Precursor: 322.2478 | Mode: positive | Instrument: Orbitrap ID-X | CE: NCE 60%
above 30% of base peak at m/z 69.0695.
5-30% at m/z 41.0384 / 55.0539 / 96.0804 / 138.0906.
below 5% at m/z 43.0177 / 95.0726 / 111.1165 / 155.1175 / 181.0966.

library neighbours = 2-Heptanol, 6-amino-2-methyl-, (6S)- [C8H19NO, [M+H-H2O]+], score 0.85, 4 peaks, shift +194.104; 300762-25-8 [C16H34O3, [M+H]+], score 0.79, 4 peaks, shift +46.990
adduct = [M+H]+
candidate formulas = C13H32ClN7 (-0.8 ppm), C11H28FN9O (+1.4 ppm), C18H31N3O2 (-3.4 ppm), C14H27N9 (+4.9 ppm); 5 CHNOPSFCl formulas within 5 ppm
formula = C18H31N3O2
precursor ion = C18H32N3O2+
fragments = 138.0906 C8H12NO+, 96.0804 C6H10N+, 69.0695 C5H9+, 55.0539 C4H7+, 41.0384 C3H5+
smiles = Cc1noc(C)c1C(C)CNC(=O)N(C)C1CCC(C)(C)CC1
